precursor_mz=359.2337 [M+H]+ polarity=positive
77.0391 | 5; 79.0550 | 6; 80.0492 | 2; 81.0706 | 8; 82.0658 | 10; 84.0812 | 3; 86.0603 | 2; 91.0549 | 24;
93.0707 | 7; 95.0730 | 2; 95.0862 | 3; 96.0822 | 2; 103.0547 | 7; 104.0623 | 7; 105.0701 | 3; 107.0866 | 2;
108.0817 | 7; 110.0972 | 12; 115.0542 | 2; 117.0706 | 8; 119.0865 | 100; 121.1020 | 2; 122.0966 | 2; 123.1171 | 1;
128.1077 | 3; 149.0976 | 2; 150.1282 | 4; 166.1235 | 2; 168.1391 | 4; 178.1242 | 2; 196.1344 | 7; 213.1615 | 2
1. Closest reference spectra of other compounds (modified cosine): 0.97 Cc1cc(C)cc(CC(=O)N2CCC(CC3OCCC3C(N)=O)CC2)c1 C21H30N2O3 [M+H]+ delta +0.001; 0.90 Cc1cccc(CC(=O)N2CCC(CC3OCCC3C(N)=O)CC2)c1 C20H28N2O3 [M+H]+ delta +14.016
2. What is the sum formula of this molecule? C21H30N2O3
3. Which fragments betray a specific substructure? 91.0549 = benzyl/tropylium
4. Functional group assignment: amide, benzene ring, piperidine
5. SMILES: CCc1cccc(CC(=O)N2CCC(CC3OCCC3C(N)=O)CC2)c1
6. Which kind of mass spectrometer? Bruker timsTOF Pro 2
7. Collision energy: 60 eV
8. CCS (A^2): 190.6
